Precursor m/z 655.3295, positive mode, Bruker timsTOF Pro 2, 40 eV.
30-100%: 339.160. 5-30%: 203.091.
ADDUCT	[2M+Na]+
PRECURSOR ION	C34H42F2N8NaO2+
FRAGMENTS	339.160 C17H21FN4NaO+; 203.091 C8H12N4NaO+
FORMULA	C17H21FN4O
SMILES	C1CCCC(=O)N1Cc1cn(C(C)c2ccc(F)cc2C)nn1
